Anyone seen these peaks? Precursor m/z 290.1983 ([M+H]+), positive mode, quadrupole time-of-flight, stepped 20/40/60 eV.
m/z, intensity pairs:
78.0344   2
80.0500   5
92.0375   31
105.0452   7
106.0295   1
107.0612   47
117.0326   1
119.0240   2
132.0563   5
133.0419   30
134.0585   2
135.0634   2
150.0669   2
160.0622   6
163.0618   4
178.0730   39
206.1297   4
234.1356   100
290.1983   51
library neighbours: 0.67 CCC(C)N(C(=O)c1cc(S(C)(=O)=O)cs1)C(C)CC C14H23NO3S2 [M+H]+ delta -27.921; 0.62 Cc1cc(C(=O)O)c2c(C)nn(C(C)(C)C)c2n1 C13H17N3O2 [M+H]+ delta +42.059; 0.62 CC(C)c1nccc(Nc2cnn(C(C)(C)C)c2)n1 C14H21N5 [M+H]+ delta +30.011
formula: C15H23N5O
smiles: CCC(C)N(C(=O)c1cnc2c(c1)nnn2C)C(C)CC
